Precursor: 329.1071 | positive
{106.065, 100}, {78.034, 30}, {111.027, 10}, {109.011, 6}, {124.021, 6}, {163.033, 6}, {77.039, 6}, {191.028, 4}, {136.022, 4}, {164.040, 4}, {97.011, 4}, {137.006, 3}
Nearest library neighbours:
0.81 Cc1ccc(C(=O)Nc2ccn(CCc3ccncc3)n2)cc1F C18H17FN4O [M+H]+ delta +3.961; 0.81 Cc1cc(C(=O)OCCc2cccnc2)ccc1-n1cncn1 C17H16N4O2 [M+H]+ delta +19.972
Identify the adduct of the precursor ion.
[M+H]+
Which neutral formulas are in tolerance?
C16H16N4O2S (+1.3 ppm), C13H15ClF2N6 (-5.0 ppm), C9H16F3N6O2P (-8.0 ppm), C9H21N4O5PS (+8.5 ppm); 73 CHNOPSFCl formulas within 10 ppm
Formula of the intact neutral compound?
C16H16N4O2S
What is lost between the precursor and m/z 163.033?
C8H10N2O2
Canonical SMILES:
Cc1oc(C(N)=O)cc1-c1csc(NCCc2ccccn2)n1
Instrument:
Bruker timsTOF Pro 2
CE:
60 eV
Collision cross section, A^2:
173.0
